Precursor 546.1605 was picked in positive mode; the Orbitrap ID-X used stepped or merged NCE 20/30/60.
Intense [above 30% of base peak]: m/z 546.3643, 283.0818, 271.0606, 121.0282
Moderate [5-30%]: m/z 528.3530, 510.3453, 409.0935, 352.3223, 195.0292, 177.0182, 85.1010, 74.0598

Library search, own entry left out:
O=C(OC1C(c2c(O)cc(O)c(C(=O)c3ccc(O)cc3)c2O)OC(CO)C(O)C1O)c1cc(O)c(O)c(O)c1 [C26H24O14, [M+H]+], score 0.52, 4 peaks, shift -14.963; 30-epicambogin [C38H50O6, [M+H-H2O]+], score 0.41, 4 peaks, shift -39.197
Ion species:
[M+NH4]+
Formula:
C26H24O12
Is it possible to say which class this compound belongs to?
Organooxygen compounds / Carbohydrates and carbohydrate conjugates
What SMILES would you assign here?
O=C(OC1C(c2c(O)cc(O)c(C(=O)c3ccc(O)cc3)c2O)OC(CO)C(O)C1O)c1ccc(O)cc1
Identity:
3-[2-O-(4-Hydroxybenzoyl)-beta-D-glucopyranosyl]-2,4,4',6-tetrahydroxybenzophenone
